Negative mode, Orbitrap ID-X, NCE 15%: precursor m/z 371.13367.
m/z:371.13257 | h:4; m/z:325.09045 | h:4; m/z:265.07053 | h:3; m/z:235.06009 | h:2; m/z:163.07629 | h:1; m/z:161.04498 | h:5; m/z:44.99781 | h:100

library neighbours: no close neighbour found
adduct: [M+HCOO]-
formula: C16H22O7
precursor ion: C17H23O9-
groups: alcohol, methoxy, glycoside, benzene ring
smiles: C=CCc1ccc(OC2OC(CO)C(O)C(O)C2O)c(OC)c1
name: Eugenyl glucoside
reported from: Sedum sarmentosum, Salvia officinalis, Helichrysum arenarium, among others
